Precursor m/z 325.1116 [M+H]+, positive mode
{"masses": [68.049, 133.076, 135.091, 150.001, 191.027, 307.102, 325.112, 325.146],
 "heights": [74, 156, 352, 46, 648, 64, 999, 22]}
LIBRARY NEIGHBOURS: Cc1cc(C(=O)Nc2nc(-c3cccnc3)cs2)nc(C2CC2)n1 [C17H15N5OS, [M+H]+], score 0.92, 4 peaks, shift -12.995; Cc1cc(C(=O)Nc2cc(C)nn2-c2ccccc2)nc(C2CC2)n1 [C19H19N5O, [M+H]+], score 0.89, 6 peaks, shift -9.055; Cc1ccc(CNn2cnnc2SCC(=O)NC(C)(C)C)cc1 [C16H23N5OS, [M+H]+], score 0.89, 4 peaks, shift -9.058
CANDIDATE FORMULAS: C7H20ClF2N6O2P (+0.4 ppm), C17H16N4OS (-0.5 ppm), C16H18ClFN2O2 (+0.7 ppm), C12H19F2N2O4P (-2.2 ppm); 32 CHNOPSFCl formulas within 5 ppm
FORMULA: C17H16N4OS
SMILES: Cc1cc(C(=O)Nc2ccc3sc(C)nc3c2)nc(C2CC2)n1
INSTRUMENT: Orbitrap ID-X
COLLISION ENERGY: stepped or merged NCE 20/45/60
